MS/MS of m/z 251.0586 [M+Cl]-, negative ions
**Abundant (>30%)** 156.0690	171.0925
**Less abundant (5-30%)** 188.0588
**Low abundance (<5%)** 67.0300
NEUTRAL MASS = 216.0899
FORMULA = C12H12N2O2
FRAGMENTS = 188.0588 C10H8N2O2-, 171.0925 C11H11N2-, 156.0690 C10H8N2-
NAME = 5-ethyl-2-phenyl-1H-imidazole-4-carboxylic acid
SMILES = CCc1[nH]c(-c2ccccc2)nc1C(=O)O
INSTRUMENT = Orbitrap ID-X
COLLISION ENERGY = NCE 60
